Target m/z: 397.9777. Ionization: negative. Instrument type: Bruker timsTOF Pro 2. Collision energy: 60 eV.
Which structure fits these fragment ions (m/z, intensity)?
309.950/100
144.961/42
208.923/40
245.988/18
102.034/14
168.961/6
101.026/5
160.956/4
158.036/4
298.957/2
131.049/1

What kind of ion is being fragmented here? [M-H]-. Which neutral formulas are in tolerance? C15H11Cl2N3O4S (+0.6 ppm), C9H15ClFNO9S2 (-2.8 ppm), C13H9N3O8S2 (+4.7 ppm); 198 CHNOPSFCl formulas within 10 ppm. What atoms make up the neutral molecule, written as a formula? C15H11Cl2N3O4S. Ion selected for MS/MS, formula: C15H10Cl2N3O4S-. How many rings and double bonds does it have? 11. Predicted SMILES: O=S(=O)(Nc1ccc2[nH]nc(C(=O)OC)c2c1)c1ccc(Cl)c(Cl)c1.
